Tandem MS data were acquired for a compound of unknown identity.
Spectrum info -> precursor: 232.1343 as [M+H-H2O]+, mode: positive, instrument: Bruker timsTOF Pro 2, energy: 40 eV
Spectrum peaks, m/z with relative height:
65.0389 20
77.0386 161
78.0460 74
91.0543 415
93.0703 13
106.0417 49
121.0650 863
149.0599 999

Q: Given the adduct [M+H-H2O]+, what is the neutral mass? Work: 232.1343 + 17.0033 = 249.1376 Da.
Candidate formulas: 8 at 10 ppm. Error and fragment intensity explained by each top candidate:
C11H20FNO4 -0.2 ppm, 4%
C7H19N7OS +1.6 ppm, 98%
C14H19NO3 +4.4 ppm, 100%
C9H20ClN5O +7.8 ppm, 78%
C8H20N5O2P +8.5 ppm, 100%
Candidate C14H19NO3 preferred (+4.4 ppm, RDBE 6); candidates such as C8H20N5O2P achieve the same coverage only with more heteroatom kinds.
Interpreting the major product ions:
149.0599 C9H9O2+, loss of C5H9N
121.0650 C8H9O+, loss of C6H9NO
106.0417 C7H6O+, loss of C7H12NO
91.0543 C7H7+, loss of C7H11NO2
78.0460 C6H6+, loss of C8H12NO2
77.0386 C6H5+, loss of C8H13NO2; phenyl
Bond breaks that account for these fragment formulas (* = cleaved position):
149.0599 *C(=O)c1ccc(OC)cc1C
121.0650 *c1ccc(OC)cc1C
91.0543 *c1ccc(*)c(C)c1
Our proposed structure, N(CC1(CO)CC1)C(=O)c1ccc(OC)cc1C, matches the formula C14H19NO3.
